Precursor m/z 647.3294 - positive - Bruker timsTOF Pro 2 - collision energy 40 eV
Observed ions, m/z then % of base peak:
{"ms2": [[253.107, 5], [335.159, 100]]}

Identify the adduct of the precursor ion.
[2M+Na]+
Molecular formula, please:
C16H20N6O
What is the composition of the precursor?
C32H40N12NaO2+
Major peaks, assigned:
335.159 C16H20N6NaO+; 253.107 C12H14N4NaO+
What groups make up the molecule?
tertiary amine, piperidine, pyrazole, pyrimidine
Structure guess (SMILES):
Cn1nccc1C1CCCCN1Cc1cc(=O)n2nccc2[nH]1
